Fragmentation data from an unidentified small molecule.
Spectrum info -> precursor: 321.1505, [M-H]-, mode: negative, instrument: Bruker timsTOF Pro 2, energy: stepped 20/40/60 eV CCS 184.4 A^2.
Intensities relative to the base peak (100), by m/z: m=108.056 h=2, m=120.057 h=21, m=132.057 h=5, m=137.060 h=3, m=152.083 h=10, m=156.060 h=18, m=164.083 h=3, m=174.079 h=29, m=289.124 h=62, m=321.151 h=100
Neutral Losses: CH4O (methanol) to 289.124
Formula: C14H22N6OS
Smiles: COC1CC(c2nc(C)n[nH]2)N(c2nc(C(C)(C)C)ns2)C1
